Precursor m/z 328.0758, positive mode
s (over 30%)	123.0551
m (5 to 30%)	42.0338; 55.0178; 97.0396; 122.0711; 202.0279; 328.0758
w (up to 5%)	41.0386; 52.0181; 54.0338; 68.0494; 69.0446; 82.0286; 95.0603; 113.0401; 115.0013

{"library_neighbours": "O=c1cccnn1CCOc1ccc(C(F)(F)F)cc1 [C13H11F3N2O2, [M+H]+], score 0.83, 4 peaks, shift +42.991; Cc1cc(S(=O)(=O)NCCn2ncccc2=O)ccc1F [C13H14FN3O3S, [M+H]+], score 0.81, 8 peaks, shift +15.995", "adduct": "[M+H]+", "formula": "C13H14FN3O4S", "precursor_ion": "C13H15FN3O4S+", "fragments": "202.0279 C6H8N3O3S+; 123.0551 C6H7N2O+; 122.0711 C6H8N3+; 97.0396 C4H5N2O+; 42.0338 C2H4N+", "smiles": "COc1ccc(F)cc1S(=O)(=O)NCCn1ncccc1=O", "instrument": "Orbitrap ID-X, MSn scans merged into one pseudo-MS2", "collision_energy": "stepped or merged NCE 20/30/40/60"}
